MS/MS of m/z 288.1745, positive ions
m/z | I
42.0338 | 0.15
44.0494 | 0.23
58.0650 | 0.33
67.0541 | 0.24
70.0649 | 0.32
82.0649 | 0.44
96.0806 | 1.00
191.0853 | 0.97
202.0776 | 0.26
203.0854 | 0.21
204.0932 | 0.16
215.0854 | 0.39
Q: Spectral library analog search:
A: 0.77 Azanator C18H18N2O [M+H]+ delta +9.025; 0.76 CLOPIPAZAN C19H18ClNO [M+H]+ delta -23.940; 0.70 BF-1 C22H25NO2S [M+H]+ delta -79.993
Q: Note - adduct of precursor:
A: [M+H]+
Q: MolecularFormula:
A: C21H21N
Q: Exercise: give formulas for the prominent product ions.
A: 215.0854 C17H11+; 202.0776 C16H10+; 191.0853 C15H11+; 96.0806 C6H10N+; 82.0649 C5H8N+; 70.0649 C4H8N+; 67.0541 C5H7+; 58.0650 C3H8N+
Q: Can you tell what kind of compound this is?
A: Benzenoids > Dibenzocycloheptenes
Q: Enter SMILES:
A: CN1CCC(=C2c3ccccc3C=Cc3ccccc32)CC1
Q: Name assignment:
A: Cyproheptadine
Q: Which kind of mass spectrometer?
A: Orbitrap ID-X
Q: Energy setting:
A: NCE 60%
